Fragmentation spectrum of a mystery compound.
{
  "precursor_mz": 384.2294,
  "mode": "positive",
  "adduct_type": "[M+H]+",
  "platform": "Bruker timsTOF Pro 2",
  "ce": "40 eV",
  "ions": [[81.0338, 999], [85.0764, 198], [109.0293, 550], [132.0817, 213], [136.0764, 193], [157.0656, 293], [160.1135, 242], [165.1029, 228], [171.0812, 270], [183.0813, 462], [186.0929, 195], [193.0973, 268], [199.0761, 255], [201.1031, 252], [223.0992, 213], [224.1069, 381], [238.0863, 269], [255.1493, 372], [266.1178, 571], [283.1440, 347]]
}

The [M+H]+ assignment implies a neutral mass of 384.2294 - 1.0073 = 383.2221 Da.
Got 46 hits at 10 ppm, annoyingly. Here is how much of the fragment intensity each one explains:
C22H29N3O3 +3.2 ppm, 100%
C16H30N7O2P +5.9 ppm, 86%
C15H26FN9O2 +7.2 ppm, 86%
C19H31ClFN5 -8.0 ppm, 82%
Since C22H29N3O3 explains more fragment intensity than any rival, it was chosen (+3.2 ppm, RDBE 10).
Working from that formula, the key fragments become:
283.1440 C17H19N2O2+, loss of C5H11NO
266.1178 C17H16NO2+, loss of C5H14N2O
255.1493 C16H19N2O+, loss of C6H11NO2
224.1069 C15H14NO+, loss of C7H16N2O2
157.0656 C11H9O+, loss of C11H21N3O2
109.0293 C6H5O2+, loss of C16H25N3O
81.0338 C5H5O+, loss of C17H25N3O2
Result: 3-benzyl-4-{5-[(diethylamino)methyl]furan-2-carbonyl}-1,4-diazepan-2-one | C22H29N3O3 | CCN(CC)Cc1ccc(C(=O)N2CCCNC(=O)C2Cc2ccccc2)o1
